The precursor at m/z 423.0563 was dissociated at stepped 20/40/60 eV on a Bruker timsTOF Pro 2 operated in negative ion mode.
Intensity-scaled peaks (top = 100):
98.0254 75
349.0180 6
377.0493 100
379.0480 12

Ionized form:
[M+HCOO]-
Which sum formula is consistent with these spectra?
C17H19BrN2O3
In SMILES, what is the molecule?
O=C(CCN1C(=O)CCC1=O)NC1(c2cccc(Br)c2)CCC1
